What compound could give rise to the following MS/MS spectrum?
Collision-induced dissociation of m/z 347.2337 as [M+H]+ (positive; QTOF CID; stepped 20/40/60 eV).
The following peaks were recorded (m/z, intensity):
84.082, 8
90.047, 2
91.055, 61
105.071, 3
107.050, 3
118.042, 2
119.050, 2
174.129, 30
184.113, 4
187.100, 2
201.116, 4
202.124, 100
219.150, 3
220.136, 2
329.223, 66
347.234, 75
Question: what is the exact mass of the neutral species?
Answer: 346.2256
Question: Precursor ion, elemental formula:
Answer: C20H31N2O3+
Question: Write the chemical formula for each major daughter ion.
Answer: 329.223 C20H29N2O2+, 202.124 C13H16NO+, 91.055 C7H7+
Question: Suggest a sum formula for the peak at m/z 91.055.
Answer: C7H7+
Question: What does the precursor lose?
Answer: H2O (water) to 329.223
Question: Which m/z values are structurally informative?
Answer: 91.055 = benzyl/tropylium; 84.082 = tetrahydropyridinium (piperidine type)
Question: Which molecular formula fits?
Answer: C20H30N2O3
Question: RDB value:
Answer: 7
Question: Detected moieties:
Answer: amide, alcohol, secondary amine, benzene ring, piperidine
Question: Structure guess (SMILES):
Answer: C1CCN(C(=O)c2ccc(CNC(C)C3(O)CCOCC3)cc2)CC1
